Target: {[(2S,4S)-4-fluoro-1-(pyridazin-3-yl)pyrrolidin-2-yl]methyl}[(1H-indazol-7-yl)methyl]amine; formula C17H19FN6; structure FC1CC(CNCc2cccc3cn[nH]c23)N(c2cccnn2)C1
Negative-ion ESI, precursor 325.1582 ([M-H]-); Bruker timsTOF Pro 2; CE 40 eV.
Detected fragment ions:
93.046 2
94.042 31
117.045 18
118.042 4
119.060 3
120.057 13
130.054 49
142.041 4
144.056 6
146.072 100
158.072 22
172.088 16
175.099 4
224.094 4
305.151 3
CCS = 173.8
